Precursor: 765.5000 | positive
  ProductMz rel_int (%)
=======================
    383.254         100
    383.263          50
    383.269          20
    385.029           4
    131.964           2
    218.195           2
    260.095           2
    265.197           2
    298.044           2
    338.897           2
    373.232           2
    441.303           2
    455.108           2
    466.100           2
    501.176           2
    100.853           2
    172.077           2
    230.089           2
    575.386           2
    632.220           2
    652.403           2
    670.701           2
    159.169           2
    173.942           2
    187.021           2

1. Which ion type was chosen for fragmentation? [2M+H]+
2. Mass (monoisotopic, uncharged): 382.2481
3. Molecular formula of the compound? C21H30N6O
4. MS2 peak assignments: 383.254 C21H31N6O+
5. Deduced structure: Cc1cc(C)n(-c2ccc(CNC(=O)NC3CCN(CC4CC4)CC3)cn2)n1
6. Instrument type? Bruker timsTOF Pro 2
7. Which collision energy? stepped 20/40/60 eV
8. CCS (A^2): 275.6
